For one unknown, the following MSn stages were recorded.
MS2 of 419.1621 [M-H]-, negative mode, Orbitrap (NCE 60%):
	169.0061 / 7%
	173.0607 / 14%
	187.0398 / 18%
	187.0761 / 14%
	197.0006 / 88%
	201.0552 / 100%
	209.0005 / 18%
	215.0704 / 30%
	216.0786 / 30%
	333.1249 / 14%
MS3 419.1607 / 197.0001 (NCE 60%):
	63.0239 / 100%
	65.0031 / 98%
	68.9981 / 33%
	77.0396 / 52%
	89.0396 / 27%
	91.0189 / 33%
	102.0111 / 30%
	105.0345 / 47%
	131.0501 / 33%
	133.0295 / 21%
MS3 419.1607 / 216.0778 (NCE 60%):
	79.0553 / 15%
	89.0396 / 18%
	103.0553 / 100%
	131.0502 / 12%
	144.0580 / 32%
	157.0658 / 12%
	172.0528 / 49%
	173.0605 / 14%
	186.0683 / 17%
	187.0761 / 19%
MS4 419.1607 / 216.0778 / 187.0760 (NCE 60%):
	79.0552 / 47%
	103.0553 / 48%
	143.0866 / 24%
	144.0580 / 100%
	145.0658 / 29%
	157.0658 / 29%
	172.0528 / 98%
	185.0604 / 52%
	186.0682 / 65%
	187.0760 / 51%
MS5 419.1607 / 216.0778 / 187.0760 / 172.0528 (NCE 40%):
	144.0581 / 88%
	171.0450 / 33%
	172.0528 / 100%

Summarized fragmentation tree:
C23H28ClO5-, minus C14H22O2 gives C9H6ClO3-
C23H28ClO5-, minus C10H16ClO2 gives C13H12O3-, minus CHO gives C12H11O2-, minus CH3 gives C11H8O2-
Assigned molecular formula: C23H29ClO5
Top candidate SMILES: CC(=CCc1c(O)c(Cl)c(C)c(C=O)c1O)CCC=C(C)C1CC(=O)C(C)(C)O1
Library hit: Ascofuranone
Where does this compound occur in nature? Septoria viciae, Ascochyta viciae, Acremonium egyptiacum
